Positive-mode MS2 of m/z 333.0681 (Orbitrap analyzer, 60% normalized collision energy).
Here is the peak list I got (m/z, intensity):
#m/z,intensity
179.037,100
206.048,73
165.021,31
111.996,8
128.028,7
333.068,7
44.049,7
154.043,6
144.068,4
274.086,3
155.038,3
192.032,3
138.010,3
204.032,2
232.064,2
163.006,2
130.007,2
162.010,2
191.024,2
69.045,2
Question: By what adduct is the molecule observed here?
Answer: [M+H]+
Question: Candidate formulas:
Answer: C14H13ClN6S (-0.8 ppm), C13H14ClF5O2 (+1.7 ppm), C11H13F5N2O2S (-2.9 ppm), C16H14Cl2N4 (+3.8 ppm), C9H7F3N8O3 (+4.5 ppm); 55 CHNOPSFCl formulas within 5 ppm
Question: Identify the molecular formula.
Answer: C14H13ClN6S
Question: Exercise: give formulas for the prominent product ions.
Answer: 206.048 C10H9ClN3+; 165.021 C8H6ClN2+; 111.996 C3H2N3S+
Question: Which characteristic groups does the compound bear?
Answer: benzene ring, piperazine, pyrimidine, aryl chloride
Question: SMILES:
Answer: Clc1ccc2ncnc(N3CCN(c4cnsn4)CC3)c2c1
